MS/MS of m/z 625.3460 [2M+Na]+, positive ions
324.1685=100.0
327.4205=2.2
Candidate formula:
C17H23N3O2
Q: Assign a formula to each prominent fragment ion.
324.1685 C17H23N3NaO2+
Instrument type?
Bruker timsTOF Pro 2
Collision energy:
40 eV
CCS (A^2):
241.9
